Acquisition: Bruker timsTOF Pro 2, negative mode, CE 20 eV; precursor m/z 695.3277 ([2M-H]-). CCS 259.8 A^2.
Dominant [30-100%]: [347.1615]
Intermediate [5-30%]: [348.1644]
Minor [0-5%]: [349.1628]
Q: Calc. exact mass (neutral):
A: 348.1685
Q: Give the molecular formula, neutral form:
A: C18H24N2O5
Q: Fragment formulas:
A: 347.1615 C18H23N2O5-
